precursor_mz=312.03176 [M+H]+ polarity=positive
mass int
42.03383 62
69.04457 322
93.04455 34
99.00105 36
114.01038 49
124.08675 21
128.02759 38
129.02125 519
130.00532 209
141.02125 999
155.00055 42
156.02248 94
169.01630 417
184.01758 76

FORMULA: C11H10ClN5O2S
PRECURSOR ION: C11H11ClN5O2S+
FRAGMENTS: 184.01758 C6H6N3O2S+, 169.01630 C7H6ClN2O+, 156.02248 C5H6N3OS+, 141.02125 C6H6ClN2+, 129.02125 C5H6ClN2+
SMILES: c1nc(NC(=O)CSc2nc(=O)c(C)n[nH]2)ccc1Cl
INSTRUMENT: Orbitrap ID-X
COLLISION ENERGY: 60% (normalized)
